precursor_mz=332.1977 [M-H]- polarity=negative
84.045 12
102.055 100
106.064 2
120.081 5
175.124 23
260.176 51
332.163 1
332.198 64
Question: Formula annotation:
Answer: C18H27N3O3
Question: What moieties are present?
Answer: carboxylic acid, amide, tertiary amine, aniline nitrogen, benzene ring, piperazine
Question: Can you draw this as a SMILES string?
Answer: N1(CCC(=O)N(C)CCC(=O)O)CCN(c2cccc(C)c2)CC1
Question: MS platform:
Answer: Bruker timsTOF Pro 2
Question: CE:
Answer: 20/40/60 eV combined
Question: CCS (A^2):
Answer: 211.8
